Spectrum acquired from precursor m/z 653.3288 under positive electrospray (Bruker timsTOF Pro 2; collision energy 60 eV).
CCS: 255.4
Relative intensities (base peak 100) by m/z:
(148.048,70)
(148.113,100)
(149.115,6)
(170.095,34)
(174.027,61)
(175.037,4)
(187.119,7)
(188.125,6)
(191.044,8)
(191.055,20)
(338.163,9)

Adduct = [2M+Na]+
Formula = C16H21N5O2
Groups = aniline nitrogen; urea; benzene ring
Smiles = CCCNc1ccc(CNC(=O)Nc2nccn(C)c2=O)cc1
